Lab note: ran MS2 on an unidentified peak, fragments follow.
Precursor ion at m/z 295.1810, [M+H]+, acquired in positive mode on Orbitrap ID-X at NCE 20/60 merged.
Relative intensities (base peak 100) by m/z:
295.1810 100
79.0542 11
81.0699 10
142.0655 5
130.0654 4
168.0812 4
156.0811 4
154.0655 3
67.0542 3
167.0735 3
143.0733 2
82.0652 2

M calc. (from [M+H]+): 295.1810 - 1.0073 = 294.1737 Da
Accurate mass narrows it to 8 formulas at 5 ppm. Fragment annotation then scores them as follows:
C19H22N2O +1.7 ppm, 100%
C16H23FN2O2 -2.2 ppm, 63%
C9H20F2N8O +3.1 ppm, 78%
C17H27O2P -3.9 ppm, 46%
C9H23FN8S -4.5 ppm, 72%
C19H22N2O accounts for the largest share of fragment intensity and is selected (+1.7 ppm, RDBE 10).
What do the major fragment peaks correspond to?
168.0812 C12H10N+, loss of C7H13NO
142.0655 C10H8N+, loss of C9H15NO
130.0654 C9H8N+, loss of C10H15NO
81.0699 C6H9+, loss of C13H14N2O
79.0542 C6H7+, loss of C13H16N2O
Biosynthetic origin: Alkaloids / Tryptophan alkaloids
Anyone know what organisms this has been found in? Cinchona calisaya, Cinchona pubescens, Ciliosemina pedunculata, among others
The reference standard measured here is cinchonine, C19H22N2O, c1cccc2nccc(C(O)C3CC4CCN3CC4C=C)c12.
